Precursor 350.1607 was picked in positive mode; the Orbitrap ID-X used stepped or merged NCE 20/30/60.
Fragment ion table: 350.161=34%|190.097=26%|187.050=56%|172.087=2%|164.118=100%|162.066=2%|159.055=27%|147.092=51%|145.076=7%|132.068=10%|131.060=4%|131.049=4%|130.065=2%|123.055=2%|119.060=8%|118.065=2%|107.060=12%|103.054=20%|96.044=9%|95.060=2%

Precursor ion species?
[M+H]+
Candidate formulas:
C11H23N7O4S (+0.6 ppm), C19H19N5O2 (-1.3 ppm), C12H24F4N3O2P (-2.3 ppm), C18H23NO6 (+2.5 ppm), C12H25F2NO8 (-4.0 ppm); 27 CHNOPSFCl formulas within 5 ppm
What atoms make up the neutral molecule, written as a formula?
C19H19N5O2
Candidate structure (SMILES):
n1[nH]c(=O)c2ccccc2c1CC(=O)NC1CCN(c2ccccn2)C1
